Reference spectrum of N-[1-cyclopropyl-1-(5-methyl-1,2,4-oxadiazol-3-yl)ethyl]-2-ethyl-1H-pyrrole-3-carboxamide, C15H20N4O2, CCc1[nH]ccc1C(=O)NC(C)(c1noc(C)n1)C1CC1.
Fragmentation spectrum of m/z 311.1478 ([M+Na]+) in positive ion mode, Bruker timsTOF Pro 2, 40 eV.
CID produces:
mz 67.054 abund 2 = C5H7+, mz 84.081 abund 14 = C5H10N+, mz 94.063 abund 3, mz 94.066 abund 17 = C6H8N+, mz 107.038 abund 5, mz 112.050 abund 4, mz 122.060 abund 100 = C7H8NO+, mz 123.053 abund 3, mz 143.089 abund 4, mz 199.072 abund 3.
Ion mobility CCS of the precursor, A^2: 176.3
